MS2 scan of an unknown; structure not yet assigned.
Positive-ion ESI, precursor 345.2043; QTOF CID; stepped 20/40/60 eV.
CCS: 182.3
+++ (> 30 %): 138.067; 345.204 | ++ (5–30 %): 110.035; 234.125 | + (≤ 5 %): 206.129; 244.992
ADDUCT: [M+H]+
FORMULA: C17H24N6O2
SMILES: CCc1nnc(C23CCCC2CN(C(=O)c2nn(CC)nc2C)C3)o1
